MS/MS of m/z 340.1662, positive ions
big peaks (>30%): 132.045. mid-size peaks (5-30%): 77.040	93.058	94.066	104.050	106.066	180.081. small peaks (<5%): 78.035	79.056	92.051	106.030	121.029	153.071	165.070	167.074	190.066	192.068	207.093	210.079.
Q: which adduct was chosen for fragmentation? [M+H]+
Formula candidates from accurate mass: C11H23ClFN7O2 (+1.0 ppm), C19H21N3O3 (+1.9 ppm), C13H23F2N3O5 (-4.9 ppm), C14H30ClN3S2 (+5.8 ppm); 44 CHNOPSFCl formulas within 10 ppm
What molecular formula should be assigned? C19H21N3O3
Which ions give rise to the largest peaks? 132.045 C8H6NO+; 106.066 C7H8N+; 104.050 C7H6N+; 94.066 C6H8N+; 93.058 C6H7N+; 79.056 C6H7+; 78.035 C5H4N+; 77.040 C6H5+
Can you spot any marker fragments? 77.040 = phenyl
Can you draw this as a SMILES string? N(Cc1cccc(NC(=O)Nc2ccccc2)c1)C(=O)C1CCOC1
MS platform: Bruker timsTOF Pro 2
CE: 60 eV
Collision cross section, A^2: 180.5
